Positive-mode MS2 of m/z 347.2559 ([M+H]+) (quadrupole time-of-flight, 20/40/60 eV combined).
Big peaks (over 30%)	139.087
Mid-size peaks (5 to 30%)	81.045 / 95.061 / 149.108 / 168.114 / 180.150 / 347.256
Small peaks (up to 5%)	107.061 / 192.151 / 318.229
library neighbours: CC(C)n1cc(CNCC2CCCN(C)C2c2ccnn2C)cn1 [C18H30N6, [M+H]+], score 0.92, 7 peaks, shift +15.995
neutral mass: 346.2481
candidate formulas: C20H33F3O (+0.8 ppm), C18H30N6O (+1.5 ppm), C23H32F2 (+4.1 ppm); 15 CHNOPSFCl formulas within 10 ppm
formula: C18H30N6O
groups: methoxy; secondary amine; tertiary amine; piperidine; pyrazole
smiles: COCCn1cc(CNCC2CCCN(C)C2c2ccnn2C)cn1
